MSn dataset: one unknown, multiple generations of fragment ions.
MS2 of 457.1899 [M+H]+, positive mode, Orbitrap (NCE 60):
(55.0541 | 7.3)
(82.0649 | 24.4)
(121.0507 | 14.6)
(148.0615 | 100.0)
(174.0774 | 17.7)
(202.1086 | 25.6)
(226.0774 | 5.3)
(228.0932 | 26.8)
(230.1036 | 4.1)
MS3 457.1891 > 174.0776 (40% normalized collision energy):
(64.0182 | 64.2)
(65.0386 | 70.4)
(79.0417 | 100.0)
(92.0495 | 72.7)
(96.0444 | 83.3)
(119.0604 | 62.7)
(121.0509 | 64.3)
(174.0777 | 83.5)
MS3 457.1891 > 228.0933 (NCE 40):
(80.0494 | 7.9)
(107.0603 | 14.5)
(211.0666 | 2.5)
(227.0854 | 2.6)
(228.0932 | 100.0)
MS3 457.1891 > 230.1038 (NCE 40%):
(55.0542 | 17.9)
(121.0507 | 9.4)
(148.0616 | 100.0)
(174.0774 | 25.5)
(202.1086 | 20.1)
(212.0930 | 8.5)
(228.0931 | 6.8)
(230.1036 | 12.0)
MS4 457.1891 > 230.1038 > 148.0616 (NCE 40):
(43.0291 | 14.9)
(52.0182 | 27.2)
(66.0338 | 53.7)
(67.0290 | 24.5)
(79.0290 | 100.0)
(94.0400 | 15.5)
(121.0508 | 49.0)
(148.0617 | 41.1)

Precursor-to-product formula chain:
C24H22FN8O+ -(C16H14FN3O)-> C8H8N5+
C24H22FN8O+ -(C11H11N5O)-> C13H11FN3+
C24H22FN8O+ -(C13H10FN3)-> C11H12N5O+ -(C5H6O)-> C6H6N5+
FORMULA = C24H21FN8O
SMILES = O=C(Nc1ccc2nc(-c3cccc(F)c3)[nH]c2c1)C1CCN(c2ccc3nncn3n2)CC1
